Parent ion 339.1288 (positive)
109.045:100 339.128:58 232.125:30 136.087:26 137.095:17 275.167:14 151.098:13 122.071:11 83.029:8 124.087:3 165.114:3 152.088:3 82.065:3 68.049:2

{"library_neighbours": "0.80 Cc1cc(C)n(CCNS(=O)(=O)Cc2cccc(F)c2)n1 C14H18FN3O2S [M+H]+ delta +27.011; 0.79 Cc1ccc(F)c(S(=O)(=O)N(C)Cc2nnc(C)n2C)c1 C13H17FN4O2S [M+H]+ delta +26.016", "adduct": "[M+H]+", "formula": "C15H19FN4O2S", "precursor_ion": "C15H20FN4O2S+", "fragments": "151.098 C7H11N4+, 136.087 C7H10N3+, 124.087 C6H10N3+, 122.071 C6H8N3+, 109.045 C7H6F+", "diagnostic_ions": "109.045 = fluorobenzyl", "smiles": "CN(Cc1nnc(C2CC2)n1C)S(=O)(=O)Cc1ccccc1F", "instrument": "Bruker timsTOF Pro 2", "collision_energy": "20/40/60 eV combined", "ccs": "173.6"}
